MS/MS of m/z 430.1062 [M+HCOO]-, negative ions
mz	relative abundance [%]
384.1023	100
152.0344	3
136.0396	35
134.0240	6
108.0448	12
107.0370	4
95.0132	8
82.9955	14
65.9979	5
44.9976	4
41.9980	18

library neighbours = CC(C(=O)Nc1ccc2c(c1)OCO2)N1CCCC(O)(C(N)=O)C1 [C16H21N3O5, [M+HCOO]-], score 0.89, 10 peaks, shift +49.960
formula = C19H19N3O4S
fragments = 136.0396 C7H6NO2-, 134.0240 C7H4NO2-, 108.0448 C6H6NO-, 107.0370 C6H5NO-, 82.9955 C4H3S-, 44.9976 CHO2-, 41.9980 CNO-
smiles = O=C(NC1CC2CC1N(C(=O)Nc1ccc3c(c1)OCO3)C2)c1cccs1
instrument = Orbitrap ID-X
collision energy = stepped or merged NCE 15/20/60
